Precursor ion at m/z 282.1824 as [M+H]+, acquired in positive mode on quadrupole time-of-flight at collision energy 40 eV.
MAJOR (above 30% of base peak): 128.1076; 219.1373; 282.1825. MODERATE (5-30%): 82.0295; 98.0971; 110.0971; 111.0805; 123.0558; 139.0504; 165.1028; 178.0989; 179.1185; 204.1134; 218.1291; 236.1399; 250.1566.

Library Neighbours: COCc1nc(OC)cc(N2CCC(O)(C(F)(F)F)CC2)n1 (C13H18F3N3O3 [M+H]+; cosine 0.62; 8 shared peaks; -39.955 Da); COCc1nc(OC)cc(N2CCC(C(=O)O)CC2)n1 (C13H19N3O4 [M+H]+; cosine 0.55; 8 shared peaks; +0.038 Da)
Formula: C14H23N3O3
Precursor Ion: C14H24N3O3+
Fragments: 250.1566 C13H20N3O2+; 204.1134 C11H14N3O+; 128.1076 C7H14NO+; 110.0971 C7H12N+; 98.0971 C6H12N+
Smiles: COCc1nc(OC)cc(N2CC(C)C(C)(CO)C2)n1
